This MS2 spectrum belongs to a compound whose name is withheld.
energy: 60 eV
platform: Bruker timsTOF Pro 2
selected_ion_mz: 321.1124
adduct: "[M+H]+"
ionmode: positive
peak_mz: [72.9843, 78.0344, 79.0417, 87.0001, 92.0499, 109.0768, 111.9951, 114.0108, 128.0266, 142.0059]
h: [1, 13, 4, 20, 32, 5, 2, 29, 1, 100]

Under [M+H]+, neutral M equals 321.1124 - 1.0073 = 320.1051 Da.
69 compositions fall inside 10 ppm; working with C15H17ClN4O2 (+3.5 ppm; RDBE 9).
Major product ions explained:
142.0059 C6H5ClNO+, loss of C9H13N3O
114.0108 C5H5ClN+, loss of C10H13N3O2
109.0768 C6H9N2+, loss of C9H9ClN2O2
92.0499 C6H6N+, loss of C9H12ClN3O2
79.0417 C5H5N+, loss of C10H13ClN3O2
78.0344 C5H4N+, loss of C10H14ClN3O2
Fragment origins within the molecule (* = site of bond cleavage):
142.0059 *C(=O)c1cc(Cl)cn1C
114.0108 *c1cc(Cl)cn1C
109.0768 *NCc1ccccn1
92.0499 *Cc1ccccn1
The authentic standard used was 3-[(4-chloro-1-methyl-1H-pyrrol-2-yl)formamido]-N-[(pyridin-2-yl)methyl]propanamide, C15H17ClN4O2, SMILES Cn1cc(Cl)cc1C(=O)NCCC(=O)NCc1ccccn1.
